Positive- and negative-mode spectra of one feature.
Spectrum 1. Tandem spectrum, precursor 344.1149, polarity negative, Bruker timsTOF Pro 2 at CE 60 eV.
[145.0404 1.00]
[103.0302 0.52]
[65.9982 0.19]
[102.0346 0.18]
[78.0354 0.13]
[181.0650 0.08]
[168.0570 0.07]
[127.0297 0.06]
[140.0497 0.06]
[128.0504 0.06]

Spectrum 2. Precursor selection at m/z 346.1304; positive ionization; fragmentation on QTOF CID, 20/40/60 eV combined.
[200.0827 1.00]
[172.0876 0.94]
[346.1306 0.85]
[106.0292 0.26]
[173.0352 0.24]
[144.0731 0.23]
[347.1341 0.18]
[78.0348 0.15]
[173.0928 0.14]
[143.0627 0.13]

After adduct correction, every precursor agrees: 345.1222 from 344.1149 as [M-H]-, 345.1231 from 346.1304 as [M+H]+.
{"formula": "C19H15N5O2", "fragments": "from the [M-H]- precursor, 168.0570 C10H6N3-; 145.0404 C8H5N2O-; 127.0297 C8H3N2-; 78.0354 C5H4N-; 65.9982 C3NO-", "smiles": "CN(C(=O)c1cc(-c2cccnc2)on1)c1cc(-c2ccccc2)[nH]n1"}
